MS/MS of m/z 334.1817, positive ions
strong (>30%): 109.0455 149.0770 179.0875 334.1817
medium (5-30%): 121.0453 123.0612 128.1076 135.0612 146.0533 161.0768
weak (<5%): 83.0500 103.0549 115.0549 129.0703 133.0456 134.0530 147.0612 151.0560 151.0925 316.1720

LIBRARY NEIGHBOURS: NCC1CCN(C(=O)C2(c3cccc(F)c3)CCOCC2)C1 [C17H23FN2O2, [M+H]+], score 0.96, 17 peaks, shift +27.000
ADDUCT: [M+H]+
FORMULA: C19H24FNO3
PRECURSOR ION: C19H25FNO3+
DIAGNOSTIC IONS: 109.0455 = fluorobenzyl
GROUPS: amide, benzene ring, pyrrolidine, aryl fluoride
SMILES: O=C(N1CCC2(CCOC2)C1)C1(c2cccc(F)c2)CCOCC1
INSTRUMENT: Bruker timsTOF Pro 2
COLLISION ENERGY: 20/40/60 eV combined
CCS: 173.0
